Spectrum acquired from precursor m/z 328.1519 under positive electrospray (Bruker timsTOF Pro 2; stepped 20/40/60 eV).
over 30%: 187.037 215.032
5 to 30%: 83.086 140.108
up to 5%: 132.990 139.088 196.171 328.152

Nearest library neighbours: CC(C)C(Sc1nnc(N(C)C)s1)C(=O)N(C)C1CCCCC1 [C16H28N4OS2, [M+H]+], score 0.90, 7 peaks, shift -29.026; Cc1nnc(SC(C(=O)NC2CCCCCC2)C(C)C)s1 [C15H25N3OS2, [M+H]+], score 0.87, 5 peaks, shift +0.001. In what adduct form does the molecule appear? [M+H]+. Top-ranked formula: C15H25N3OS2. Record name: N-cyclohexyl-N,3-dimethyl-2-[(5-methyl-1,3,4-thiadiazol-2-yl)sulfanyl]butanamide. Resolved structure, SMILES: Cc1nnc(SC(C(=O)N(C)C2CCCCC2)C(C)C)s1.
